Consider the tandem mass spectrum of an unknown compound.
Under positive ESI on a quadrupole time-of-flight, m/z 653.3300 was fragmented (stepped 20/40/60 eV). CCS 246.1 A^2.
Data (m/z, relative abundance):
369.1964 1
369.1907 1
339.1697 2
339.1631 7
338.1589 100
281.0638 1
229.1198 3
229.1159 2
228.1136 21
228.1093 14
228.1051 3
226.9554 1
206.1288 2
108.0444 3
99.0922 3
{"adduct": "[2M+Na]+", "formula": "C16H21N5O2", "smiles": "[nH]1ccc(C)c1C(=O)N1CCN(C)C(c2nc(C3CC3)no2)C1"}
